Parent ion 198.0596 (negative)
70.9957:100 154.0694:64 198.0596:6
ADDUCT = [M-H]-
CANDIDATE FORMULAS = C7H7F2N5 (-0.4 ppm), C9H13NO2S (+0.9 ppm), C6H14FNO3S (-4.9 ppm)
FORMULA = C9H13NO2S
FRAGMENTS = 154.0694 C8H12NS-
NEUTRAL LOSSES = CO2 (carbon dioxide) to 154.0694
SMILES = Cc1nc(CC(C)C)sc1C(=O)O
INSTRUMENT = Orbitrap ID-X
COLLISION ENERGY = NCE 20
